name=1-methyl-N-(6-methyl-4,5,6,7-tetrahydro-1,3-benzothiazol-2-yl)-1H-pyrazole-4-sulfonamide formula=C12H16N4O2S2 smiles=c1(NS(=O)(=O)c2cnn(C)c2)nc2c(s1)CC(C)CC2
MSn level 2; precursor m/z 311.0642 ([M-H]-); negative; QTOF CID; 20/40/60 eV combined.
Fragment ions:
311.0642:100[C12H15N4O2S2-] 145.0074:79[C4H5N2O2S-] 81.0452:37[C4H5N2-] 166.0566:16[C8H10N2S-] 165.0477:6[C8H9N2S-] 124.0089:2[C5H4N2S-]
